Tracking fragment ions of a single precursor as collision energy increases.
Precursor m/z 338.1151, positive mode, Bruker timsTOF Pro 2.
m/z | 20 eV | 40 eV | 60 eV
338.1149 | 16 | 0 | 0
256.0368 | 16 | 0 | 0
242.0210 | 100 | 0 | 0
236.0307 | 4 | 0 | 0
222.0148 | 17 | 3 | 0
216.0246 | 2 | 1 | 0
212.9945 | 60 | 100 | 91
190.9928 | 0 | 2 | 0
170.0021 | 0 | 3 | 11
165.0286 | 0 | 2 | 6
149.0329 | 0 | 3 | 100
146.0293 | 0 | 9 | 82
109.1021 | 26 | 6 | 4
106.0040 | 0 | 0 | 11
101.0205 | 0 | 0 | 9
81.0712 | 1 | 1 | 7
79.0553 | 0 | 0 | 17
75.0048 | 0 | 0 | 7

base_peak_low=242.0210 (C6H7F3N3O2S+); base_peak_high=149.0329 (C5H4F3N2+)
adduct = [M+H]+
fragments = 256.0368 C7H9F3N3O2S+; 242.0210 C6H7F3N3O2S+; 222.0148 C6H6F2N3O2S+; 212.9945 C5H4F3N2O2S+; 170.0021 C5H4N3O2S+; 149.0329 C5H4F3N2+; 109.1021 C8H13+
formula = C13H18F3N3O2S
smiles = Cn1cc(S(=O)(=O)N2CC(C)(C)C2C2CC2)c(C(F)(F)F)n1
name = 4-[(2-cyclopropyl-3,3-dimethylazetidin-1-yl)sulfonyl]-1-methyl-3-(trifluoromethyl)-1H-pyrazole
